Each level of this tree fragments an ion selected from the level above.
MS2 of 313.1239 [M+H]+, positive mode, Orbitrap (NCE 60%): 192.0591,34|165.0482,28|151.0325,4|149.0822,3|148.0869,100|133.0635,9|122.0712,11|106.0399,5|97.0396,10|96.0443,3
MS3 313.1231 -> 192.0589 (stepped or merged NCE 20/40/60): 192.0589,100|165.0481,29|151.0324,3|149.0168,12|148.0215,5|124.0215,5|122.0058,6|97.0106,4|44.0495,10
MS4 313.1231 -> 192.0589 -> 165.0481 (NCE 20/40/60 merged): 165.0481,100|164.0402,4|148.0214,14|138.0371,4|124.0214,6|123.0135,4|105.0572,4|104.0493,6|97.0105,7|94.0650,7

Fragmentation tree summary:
C15H17N6S+ -(C6H7N3)-> C9H10N3S+ -(CHN)-> C8H9N2S+
{"formula": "C15H16N6S", "smiles": "Cc1csc2c(N3CCN(c4ncccn4)CC3)ncnc12"}
